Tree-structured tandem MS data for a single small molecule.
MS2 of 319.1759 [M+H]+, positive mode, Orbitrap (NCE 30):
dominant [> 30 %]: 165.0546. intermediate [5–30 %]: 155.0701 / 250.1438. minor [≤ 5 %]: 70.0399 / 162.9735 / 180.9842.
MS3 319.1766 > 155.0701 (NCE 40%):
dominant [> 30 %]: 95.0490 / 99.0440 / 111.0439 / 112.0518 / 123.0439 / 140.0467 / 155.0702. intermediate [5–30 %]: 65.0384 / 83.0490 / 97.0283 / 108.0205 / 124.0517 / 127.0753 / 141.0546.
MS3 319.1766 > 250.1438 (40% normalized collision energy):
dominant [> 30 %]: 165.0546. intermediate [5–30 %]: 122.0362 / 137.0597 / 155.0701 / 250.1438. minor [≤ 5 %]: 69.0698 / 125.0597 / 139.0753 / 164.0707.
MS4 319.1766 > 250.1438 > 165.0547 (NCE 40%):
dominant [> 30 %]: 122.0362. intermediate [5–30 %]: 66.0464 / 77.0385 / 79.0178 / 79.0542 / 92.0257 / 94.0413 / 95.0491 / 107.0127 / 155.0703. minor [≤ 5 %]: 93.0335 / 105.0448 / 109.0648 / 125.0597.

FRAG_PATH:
C16H23N4O3+ -(C2H3N3)-> C14H20NO3+ -(C5H11N)-> C9H9O3+
Neutral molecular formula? C16H22N4O3
Putative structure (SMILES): CC(C)C(Cn1nccn1)NC(=O)c1cc(OC)cc(OC)c1
